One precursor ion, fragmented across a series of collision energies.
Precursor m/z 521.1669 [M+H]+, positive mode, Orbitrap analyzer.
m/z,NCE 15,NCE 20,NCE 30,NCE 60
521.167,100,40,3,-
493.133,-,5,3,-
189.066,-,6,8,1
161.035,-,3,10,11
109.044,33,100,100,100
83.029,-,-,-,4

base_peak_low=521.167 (C27H26FN4O4S+); base_peak_high=109.044 (C7H6F+)
Question: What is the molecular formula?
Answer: C27H25FN4O4S
Question: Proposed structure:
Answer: c1cc(F)ccc1CSc1nc(=O)c(Cc2cnc(OCC)nc2)cn1-c1ccc(C(=O)OCC)cc1
